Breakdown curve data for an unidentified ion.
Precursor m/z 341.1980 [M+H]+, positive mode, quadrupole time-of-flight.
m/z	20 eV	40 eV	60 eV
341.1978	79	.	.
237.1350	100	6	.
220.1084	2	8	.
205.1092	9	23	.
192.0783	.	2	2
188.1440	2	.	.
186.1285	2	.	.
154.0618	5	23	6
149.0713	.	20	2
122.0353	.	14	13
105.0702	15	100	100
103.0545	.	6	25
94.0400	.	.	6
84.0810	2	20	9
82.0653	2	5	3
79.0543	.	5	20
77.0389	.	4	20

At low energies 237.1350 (C11H17N4O2+) dominates the spectrum; 105.0702 (C8H9+) does so at high energies.
fragments	237.1350 C11H17N4O2+, 205.1092 C10H13N4O+, 154.0618 C6H8N3O2+, 122.0353 C5H4N3O+, 105.0702 C8H9+, 103.0545 C8H7+, 84.0810 C5H10N+, 79.0543 C6H7+
formula	C19H24N4O2
smiles	COC(=O)c1ccc(NC2CCN(C(C)c3ccccc3)CC2)nn1
